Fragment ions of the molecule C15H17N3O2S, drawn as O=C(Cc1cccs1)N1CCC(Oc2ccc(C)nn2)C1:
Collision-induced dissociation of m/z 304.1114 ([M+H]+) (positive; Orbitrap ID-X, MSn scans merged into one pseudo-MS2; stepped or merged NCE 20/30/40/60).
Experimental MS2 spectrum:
dominant [above 30% of base peak]: 70.0649 [C4H8N+], 194.0634 [C10H12NOS+]
intermediate [5-30%]: 96.0442 [C5H6NO+], 97.0104 [C5H5S+], 111.0551 [C5H7N2O+], 163.0865 [C9H11N2O+], 304.1116 [C15H18N3O2S+]
minor [below 5%]: 180.1132 [C9H14N3O+]
